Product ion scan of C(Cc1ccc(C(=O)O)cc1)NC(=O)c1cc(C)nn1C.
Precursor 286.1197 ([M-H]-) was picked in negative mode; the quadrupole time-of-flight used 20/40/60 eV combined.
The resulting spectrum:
286.1193,"1000" (C15H16N3O3-)|227.1067,"690"|95.0618,"335" (C5H7N2-)|242.1293,"253" (C14H16N3O-)|135.0456,"82" (C8H7O2-)|123.0438,"63" (C7H7O2-)|80.0382,"26" (C4H4N2-)
